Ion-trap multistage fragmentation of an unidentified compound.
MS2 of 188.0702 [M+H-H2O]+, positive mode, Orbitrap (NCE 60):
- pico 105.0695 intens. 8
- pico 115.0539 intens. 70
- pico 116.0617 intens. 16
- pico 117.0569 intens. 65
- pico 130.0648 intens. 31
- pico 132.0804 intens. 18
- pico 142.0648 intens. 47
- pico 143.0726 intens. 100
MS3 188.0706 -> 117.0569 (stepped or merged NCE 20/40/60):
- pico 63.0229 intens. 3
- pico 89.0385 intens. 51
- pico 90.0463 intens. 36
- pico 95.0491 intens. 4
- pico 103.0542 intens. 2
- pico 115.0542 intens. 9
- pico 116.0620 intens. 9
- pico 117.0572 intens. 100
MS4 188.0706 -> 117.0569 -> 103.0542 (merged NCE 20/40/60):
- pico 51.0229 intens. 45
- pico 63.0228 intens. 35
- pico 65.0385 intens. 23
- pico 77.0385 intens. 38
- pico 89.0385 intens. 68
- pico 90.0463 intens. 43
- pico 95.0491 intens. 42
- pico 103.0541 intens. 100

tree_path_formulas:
C11H10NO2+ -(C3H3O2)-> C8H7N+ -(N)-> C8H7+
Suggest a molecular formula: C11H11NO3
Propose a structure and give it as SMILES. O=C(O)Cn1cc(CO)c2ccccc21
